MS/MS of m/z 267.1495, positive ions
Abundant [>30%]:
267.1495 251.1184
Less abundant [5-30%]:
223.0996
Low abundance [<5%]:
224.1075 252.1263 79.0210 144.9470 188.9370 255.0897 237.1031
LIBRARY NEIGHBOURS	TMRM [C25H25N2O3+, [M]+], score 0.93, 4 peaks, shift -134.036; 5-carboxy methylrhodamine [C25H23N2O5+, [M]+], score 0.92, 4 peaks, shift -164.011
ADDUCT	[M]+
FORMULA	C17H19N2O+
SMILES	CN(C)c1ccc2cc3ccc(=[N+](C)C)cc-3oc2c1
NAME	3,6-bis(dimethylamino)xanthylium
INSTRUMENT	Orbitrap ID-X
COLLISION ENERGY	NCE 20/60 merged
